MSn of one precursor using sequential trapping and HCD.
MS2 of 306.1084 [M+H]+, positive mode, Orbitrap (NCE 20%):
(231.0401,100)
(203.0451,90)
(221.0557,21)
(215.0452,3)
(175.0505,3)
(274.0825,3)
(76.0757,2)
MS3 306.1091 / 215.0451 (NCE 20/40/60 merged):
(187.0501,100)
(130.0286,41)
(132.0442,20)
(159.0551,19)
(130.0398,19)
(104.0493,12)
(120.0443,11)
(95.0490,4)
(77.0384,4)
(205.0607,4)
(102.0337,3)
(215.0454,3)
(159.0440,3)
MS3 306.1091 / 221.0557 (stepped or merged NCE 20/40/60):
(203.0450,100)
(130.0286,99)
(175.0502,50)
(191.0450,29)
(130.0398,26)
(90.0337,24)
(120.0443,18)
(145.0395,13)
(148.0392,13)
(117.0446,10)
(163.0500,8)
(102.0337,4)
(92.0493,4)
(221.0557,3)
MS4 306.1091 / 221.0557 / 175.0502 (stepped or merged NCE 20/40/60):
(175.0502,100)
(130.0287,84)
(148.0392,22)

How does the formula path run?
C14H16N3O5+, minus C3H9NO2 gives C11H7N2O3+
1. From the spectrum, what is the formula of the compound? C14H15N3O5
2. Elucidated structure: COCCNC(=O)Cn1nc(C(=O)O)c2ccccc2c1=O
